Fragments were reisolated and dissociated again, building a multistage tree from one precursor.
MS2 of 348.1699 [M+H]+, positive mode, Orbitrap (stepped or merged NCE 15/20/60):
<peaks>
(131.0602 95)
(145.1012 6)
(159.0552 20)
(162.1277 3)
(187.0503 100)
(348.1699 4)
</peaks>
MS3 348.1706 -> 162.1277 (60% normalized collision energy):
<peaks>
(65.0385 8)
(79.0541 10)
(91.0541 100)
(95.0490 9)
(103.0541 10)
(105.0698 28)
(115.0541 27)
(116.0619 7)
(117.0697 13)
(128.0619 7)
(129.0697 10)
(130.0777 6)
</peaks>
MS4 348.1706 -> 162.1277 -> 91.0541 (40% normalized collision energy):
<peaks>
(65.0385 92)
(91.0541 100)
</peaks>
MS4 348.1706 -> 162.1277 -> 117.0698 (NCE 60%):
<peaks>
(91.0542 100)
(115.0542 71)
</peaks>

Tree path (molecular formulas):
C21H22N3O2+ -(C10H6N2O2)-> C11H16N+ -(C4H9N)-> C7H7+
C21H22N3O2+ -(C10H6N2O2)-> C11H16N+ -(C2H7N)-> C9H9+
formula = C21H21N3O2
smiles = CC1(C)CN(C(=O)Cn2c(=O)cnc3ccccc32)C1c1ccccc1
